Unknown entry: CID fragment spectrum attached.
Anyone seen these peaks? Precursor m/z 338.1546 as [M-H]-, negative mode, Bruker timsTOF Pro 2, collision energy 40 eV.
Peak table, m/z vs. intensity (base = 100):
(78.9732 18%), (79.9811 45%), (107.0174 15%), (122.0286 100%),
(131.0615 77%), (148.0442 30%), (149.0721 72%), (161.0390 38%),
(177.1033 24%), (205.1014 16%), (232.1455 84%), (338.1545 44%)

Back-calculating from [M-H]-, 338.1546 + 1.0073 yields a neutral mass of 339.1619 Da.
Entry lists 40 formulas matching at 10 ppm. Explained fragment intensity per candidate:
C14H19F2N7O -0.1 ppm, 88%
C16H25N3O3S +0.6 ppm, 100%
C10H26N7O2PS +3.7 ppm, 85%
C9H22FN9O2S +5.2 ppm, 85%
C16H25N3O3S accounts for m/z 79.9811 as H2NO2S-, something the runner-up C14H19F2N7O cannot do.
Assigned: C16H25N3O3S; ppm error +0.6; rings + double bonds 6.
Here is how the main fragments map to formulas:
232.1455 C13H18N3O-, loss of C3H6O2S
149.0721 C8H9N2O-, loss of C8H15NO2S
131.0615 C8H7N2-, loss of C8H17NO3S
122.0286 C3H8NO2S-, loss of C13H16N2O
79.9811 H2NO2S-, loss of C16H22N2O
For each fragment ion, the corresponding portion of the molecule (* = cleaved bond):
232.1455 *NC1CCN(C(=O)c2ccccc2NC)CC1
149.0721 *N(*)C(=O)c1ccccc1NC
122.0286 *NS(=O)(=O)CCC
79.9811 *NS(*)(=O)=O
Assigned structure CCCS(=O)(=O)NC1CCN(C(=O)c2ccccc2NC)CC1; molecular formula C16H25N3O3S.
